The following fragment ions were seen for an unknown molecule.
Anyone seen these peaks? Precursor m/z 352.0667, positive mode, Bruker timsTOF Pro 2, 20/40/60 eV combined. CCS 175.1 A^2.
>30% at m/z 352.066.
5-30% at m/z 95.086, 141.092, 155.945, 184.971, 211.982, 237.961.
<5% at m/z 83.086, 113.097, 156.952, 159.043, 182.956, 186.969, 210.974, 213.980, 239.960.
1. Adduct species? [M+H]+
2. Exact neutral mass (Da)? 351.0582
3. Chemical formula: C15H18BrN3O2
4. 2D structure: CCC1CC(C(=O)Nc2cnc3c(Br)cccn23)CCO1
